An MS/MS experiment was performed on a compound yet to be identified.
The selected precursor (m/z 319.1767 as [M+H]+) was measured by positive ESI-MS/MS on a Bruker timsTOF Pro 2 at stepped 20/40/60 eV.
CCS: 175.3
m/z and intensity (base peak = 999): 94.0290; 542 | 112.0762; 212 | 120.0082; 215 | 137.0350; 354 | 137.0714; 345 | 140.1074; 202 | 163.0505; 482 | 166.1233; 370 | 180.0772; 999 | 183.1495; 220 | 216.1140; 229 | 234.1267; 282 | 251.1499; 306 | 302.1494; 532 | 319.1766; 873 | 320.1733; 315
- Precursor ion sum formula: C16H23N4O3+
- Which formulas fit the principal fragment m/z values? 302.1494 C16H20N3O3+; 180.0772 C8H10N3O2+; 94.0290 C5H4NO+
- Elemental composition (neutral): C16H22N4O3
- SMILES: CC1(C)CN(C(=O)C2CC2)CCN1C(=O)c1cc(C(N)=O)c[nH]1
